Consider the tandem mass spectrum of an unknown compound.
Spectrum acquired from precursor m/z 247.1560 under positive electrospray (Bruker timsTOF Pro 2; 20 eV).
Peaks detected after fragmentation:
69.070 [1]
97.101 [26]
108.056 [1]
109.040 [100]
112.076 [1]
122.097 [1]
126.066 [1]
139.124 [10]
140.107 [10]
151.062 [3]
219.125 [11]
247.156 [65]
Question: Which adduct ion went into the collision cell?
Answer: [M+H]+
Question: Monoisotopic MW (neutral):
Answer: 246.1481
Question: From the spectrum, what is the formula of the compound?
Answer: C13H18N4O
Question: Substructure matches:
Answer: pyrazole
Question: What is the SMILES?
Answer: CCC1(c2noc(-c3cc(C)[nH]n3)n2)CCCC1
Question: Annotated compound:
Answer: 3-(1-ethylcyclopentyl)-5-(5-methyl-1H-pyrazol-3-yl)-1,2,4-oxadiazole
